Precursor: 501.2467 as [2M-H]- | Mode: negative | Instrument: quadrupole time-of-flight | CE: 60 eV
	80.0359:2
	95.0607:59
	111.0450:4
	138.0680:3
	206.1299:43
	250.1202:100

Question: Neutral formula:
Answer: C12H17N3O3
Question: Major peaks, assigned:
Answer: 250.1202 C12H16N3O3-, 206.1299 C11H16N3O-, 95.0607 C5H7N2-
Question: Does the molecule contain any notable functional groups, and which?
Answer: carboxylic acid, amide, pyrazole
Question: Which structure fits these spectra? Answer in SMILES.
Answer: Cc1c(C(=O)NC2(C(=O)O)CCCC2)cnn1C
